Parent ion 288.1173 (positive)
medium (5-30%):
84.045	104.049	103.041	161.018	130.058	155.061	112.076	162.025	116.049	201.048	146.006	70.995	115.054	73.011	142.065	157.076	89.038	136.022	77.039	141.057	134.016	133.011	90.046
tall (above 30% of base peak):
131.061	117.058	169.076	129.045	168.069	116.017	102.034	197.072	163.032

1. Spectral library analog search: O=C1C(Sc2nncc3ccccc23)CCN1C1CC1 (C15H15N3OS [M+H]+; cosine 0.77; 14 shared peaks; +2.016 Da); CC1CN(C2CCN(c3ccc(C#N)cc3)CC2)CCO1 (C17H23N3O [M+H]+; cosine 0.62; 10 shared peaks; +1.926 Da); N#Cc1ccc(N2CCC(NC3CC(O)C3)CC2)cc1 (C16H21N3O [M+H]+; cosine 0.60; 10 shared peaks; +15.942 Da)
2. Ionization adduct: [M+H]+
3. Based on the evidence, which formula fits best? C15H17N3OS
4. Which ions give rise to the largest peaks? 131.061 C8H7N2+; 129.045 C8H5N2+; 116.017 C4H6NOS+
5. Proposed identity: 3-(phthalazin-1-ylsulfanyl)-1-(propan-2-yl)pyrrolidin-2-one
6. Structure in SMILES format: CC(C)N1CCC(Sc2nncc3ccccc23)C1=O
7. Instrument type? Bruker timsTOF Pro 2
8. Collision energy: 60 eV
9. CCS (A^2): 162.9
